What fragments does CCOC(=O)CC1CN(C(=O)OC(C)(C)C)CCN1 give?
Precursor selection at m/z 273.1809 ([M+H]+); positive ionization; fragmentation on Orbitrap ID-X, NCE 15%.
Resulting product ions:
57.070 | 7 "C4H9+" / 85.076 | 15 "C4H9N2+" / 113.059 | 3 "C6H9O2+" / 129.066 | 7 "C5H9N2O2+" / 173.128 | 73 "C8H17N2O2+" / 217.118 | 100 "C9H17N2O4+"
